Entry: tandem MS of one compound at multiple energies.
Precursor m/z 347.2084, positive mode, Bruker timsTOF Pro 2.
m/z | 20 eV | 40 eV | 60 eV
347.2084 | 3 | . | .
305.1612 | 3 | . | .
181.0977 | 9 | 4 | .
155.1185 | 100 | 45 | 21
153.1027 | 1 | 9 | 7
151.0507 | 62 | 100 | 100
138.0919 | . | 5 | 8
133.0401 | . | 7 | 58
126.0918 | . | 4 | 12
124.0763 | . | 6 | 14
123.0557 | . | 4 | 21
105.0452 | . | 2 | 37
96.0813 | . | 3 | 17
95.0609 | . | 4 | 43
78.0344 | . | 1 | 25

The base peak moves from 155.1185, C8H15N2O+, at the lowest energy to 151.0507, C7H7N2O2+, at the highest.
1. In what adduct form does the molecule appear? [M+H]+
2. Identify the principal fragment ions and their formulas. 155.1185 C8H15N2O+, 151.0507 C7H7N2O2+, 133.0401 C7H5N2O+, 126.0918 C7H12NO+, 124.0763 C7H10NO+, 123.0557 C6H7N2O+, 105.0452 C6H5N2+, 96.0813 C6H10N+
3. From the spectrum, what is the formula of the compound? C18H26N4O3
4. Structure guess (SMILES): Cc1cnc(OC(C)C)c(NC(=O)N2CCCC3C(=O)N(C)CC32)c1
